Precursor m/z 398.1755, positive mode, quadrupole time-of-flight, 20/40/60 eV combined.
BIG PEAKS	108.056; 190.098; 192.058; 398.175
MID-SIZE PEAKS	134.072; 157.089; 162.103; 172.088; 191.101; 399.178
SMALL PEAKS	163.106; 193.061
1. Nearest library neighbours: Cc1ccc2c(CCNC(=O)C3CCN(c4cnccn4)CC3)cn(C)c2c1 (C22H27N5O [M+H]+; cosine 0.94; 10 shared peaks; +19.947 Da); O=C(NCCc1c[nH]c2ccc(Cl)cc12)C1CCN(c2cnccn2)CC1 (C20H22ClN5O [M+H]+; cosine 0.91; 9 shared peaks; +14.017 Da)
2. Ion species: [M+H]+
3. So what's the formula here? C21H24ClN5O
4. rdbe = 12
5. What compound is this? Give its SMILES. Cn1cc(CCNC(=O)C2CCN(c3cnccn3)CC2)c2ccc(Cl)cc21
